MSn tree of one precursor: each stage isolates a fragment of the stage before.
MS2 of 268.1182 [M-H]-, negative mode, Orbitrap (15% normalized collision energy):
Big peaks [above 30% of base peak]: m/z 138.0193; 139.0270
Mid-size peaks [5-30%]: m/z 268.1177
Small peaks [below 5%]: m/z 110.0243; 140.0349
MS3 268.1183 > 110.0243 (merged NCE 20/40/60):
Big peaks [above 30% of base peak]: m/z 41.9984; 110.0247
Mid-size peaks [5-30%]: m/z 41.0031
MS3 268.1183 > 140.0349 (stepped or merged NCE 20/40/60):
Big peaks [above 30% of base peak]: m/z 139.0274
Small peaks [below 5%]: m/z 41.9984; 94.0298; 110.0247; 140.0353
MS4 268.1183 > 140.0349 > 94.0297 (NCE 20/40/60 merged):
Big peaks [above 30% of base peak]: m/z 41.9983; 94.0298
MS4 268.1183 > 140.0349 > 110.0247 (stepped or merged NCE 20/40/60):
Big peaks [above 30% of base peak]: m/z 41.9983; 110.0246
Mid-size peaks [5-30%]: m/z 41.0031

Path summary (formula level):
C13H18NO5- -(C8H14O3)-> C5H4NO2-
C13H18NO5- -(C7H12O2)-> C6H6NO3- -(CH2O2)-> C5H4NO-
C13H18NO5- -(C7H12O2)-> C6H6NO3- -(CH2O)-> C5H4NO2-
Which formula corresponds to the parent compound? C13H19NO5
Which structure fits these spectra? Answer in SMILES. COC(O)(CC(C)C)C1Oc2cc(C)[nH]c(=O)c2O1
Compound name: 2-(1-hydroxy-1-methoxy-3-methylbutyl)-6-methyl-5H-[1,3]dioxolo[4,5-c]pyridin-4-one
